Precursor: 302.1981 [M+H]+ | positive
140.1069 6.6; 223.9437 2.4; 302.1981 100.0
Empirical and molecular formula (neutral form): C16H23N5O
Notes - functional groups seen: amide, piperidine, pyrazole, pyrimidine
Please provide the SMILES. CC(=O)N(C)C1CCN(c2cc(C)nc3cc(C)nn23)CC1
Which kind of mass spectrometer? Orbitrap ID-X
Collision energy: NCE 20
